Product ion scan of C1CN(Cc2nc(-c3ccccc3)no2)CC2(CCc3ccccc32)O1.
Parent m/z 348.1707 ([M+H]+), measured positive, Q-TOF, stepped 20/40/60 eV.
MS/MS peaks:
strong (>30%): 129.071 [C10H9+] 202.123 [C13H16NO+]
medium (5-30%): 127.055 [C10H7+] 128.063 [C10H8+] 131.085 [C10H11+] 158.097 [C11H12N+] 189.116 [C12H15NO+] 348.172 [C21H22N3O2+]
weak (<5%): 117.070 [C9H9+] 156.082 [C11H10N+] 157.089 [C11H11N+] 174.103 [C10H12N3+]
CCS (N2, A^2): 186.9
